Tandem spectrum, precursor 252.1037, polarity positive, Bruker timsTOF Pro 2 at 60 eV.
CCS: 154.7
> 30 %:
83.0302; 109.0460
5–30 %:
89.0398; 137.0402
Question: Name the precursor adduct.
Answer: [M+H]+
Question: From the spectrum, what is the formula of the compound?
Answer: C13H14FNO3
Question: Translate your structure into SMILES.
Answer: c1cc(C(=O)N2CCC(C(=O)O)C2)cc(F)c1C
